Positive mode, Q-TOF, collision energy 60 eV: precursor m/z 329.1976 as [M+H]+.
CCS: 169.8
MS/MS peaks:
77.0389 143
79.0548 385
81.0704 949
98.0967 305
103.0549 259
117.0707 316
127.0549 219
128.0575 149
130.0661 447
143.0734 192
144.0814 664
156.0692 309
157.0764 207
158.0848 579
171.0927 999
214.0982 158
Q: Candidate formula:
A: C18H24N4O2
Q: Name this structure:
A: 3-[(2-hydroxycyclopentyl)methyl]-1-{2-[4-(1H-pyrazol-1-yl)phenyl]ethyl}urea
Q: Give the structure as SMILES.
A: O=C(NCCc1ccc(-n2cccn2)cc1)NCC1CCCC1O
